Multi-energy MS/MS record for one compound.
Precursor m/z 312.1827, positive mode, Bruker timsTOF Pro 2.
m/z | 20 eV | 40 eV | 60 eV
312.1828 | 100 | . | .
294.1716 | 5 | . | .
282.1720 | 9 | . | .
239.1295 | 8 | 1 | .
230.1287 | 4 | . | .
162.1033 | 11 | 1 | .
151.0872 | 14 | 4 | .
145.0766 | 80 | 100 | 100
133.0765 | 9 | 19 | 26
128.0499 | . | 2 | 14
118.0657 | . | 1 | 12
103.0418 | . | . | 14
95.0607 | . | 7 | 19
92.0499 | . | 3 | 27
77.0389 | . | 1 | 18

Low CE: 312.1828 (C17H22N5O+) most intense. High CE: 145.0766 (C9H9N2+) most intense.
Adduct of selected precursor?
[M+H]+
Identify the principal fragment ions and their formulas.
162.1033 C9H12N3+, 151.0872 C8H11N2O+, 145.0766 C9H9N2+, 133.0765 C8H9N2+, 128.0499 C9H6N+, 118.0657 C8H8N+, 103.0418 C7H5N+, 95.0607 C5H7N2+
Formula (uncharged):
C17H21N5O
Suggested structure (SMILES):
Cn1nccc1C1OCCC1NCc1nc2ccccc2n1C
Best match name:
(2S,3S)-N-[(1-methyl-1H-1,3-benzodiazol-2-yl)methyl]-2-(1-methyl-1H-pyrazol-5-yl)oxolan-3-amine
